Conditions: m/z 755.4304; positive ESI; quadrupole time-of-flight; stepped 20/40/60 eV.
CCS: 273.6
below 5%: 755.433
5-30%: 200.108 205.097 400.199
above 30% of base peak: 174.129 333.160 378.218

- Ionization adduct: [2M+H]+
- neutral_monoisotopic_mass: 377.2103
- Anyone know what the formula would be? C23H27N3O2
- Which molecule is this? N-{[3-(ethylcarbamoyl)phenyl]methyl}-1-(2-methylpropyl)-1H-indole-3-carboxamide
- Structural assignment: CCNC(=O)c1cccc(CNC(=O)c2cn(CC(C)C)c3ccccc23)c1
